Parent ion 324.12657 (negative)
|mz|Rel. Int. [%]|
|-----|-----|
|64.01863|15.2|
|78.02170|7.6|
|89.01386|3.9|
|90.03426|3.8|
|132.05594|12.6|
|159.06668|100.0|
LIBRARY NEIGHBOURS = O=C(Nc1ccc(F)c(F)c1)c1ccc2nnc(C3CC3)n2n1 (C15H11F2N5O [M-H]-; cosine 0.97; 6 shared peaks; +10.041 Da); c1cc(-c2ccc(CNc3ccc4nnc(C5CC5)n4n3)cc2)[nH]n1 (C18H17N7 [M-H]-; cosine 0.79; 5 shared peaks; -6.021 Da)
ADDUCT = [M-H]-
NEUTRAL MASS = 325.1339
CANDIDATE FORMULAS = C17H16FN5O (-0.1 ppm), C11H24ClN5O2S (-0.2 ppm), C9H20FN7O3S (+1.9 ppm); 19 CHNOPSFCl formulas within 5 ppm
FORMULA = C17H16FN5O
SMILES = C(CNC(=O)c1ccc2nnc(C3CC3)n2n1)c1ccc(F)cc1
INSTRUMENT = Orbitrap ID-X
COLLISION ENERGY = NCE 60%
